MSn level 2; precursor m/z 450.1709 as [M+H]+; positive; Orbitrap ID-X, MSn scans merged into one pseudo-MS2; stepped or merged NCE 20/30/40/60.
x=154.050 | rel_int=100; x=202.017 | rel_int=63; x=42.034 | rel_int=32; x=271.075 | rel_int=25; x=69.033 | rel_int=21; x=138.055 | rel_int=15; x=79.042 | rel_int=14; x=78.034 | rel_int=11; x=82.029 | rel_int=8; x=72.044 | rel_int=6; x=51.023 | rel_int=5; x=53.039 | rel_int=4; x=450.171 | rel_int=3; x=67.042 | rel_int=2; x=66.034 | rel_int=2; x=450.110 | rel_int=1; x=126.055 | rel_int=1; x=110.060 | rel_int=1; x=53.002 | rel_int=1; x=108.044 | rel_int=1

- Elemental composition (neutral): C21H27N3O6S
- Parent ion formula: C21H28N3O6S+
- What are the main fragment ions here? 271.075 C11H15N2O4S+, 202.017 C7H8NO4S+, 138.055 C7H8NO2+, 82.029 C4H4NO+, 79.042 C5H5N+, 78.034 C5H4N+, 69.033 C4H5O+, 42.034 C2H4N+
- Key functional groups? ester; amide; methoxy; sulfonamide; benzene ring; pyrrolidine
- Suggested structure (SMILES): CCOc1ccc(N(C)C(=O)C2CCCN2S(=O)(=O)c2cc(C(=O)OC)n(C)c2)cc1
- Proposed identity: METHYL 4-({2-[(4-ETHOXYPHENYL)(METHYL)CARBAMOYL]PYRROLIDIN-1-YL}SULFONYL)-1-METHYL-1H-PYRROLE-2-CARBOXYLATE
